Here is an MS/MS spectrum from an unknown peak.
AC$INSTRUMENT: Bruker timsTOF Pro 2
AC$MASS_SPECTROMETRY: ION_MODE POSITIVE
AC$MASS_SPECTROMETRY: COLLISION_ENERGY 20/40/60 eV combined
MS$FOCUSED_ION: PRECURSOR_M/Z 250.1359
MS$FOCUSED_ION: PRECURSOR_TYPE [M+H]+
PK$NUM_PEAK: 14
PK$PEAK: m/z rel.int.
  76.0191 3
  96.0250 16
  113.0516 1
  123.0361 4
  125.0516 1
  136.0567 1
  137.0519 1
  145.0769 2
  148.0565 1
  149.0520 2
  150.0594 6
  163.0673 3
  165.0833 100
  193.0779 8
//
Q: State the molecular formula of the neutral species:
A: C13H16FN3O
Q: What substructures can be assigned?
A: amide, aniline nitrogen, pyridine, pyrrolidine, aryl fluoride
Q: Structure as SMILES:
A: c1ccc(F)c(N2CCCC2C(=O)NC2CC2)n1
